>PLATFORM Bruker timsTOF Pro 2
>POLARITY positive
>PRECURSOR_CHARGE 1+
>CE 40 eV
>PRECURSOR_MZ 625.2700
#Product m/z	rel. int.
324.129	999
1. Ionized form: [2M+Na]+
2. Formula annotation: C14H18F3N3O
3. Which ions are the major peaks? 324.129 C14H18F3N3NaO+
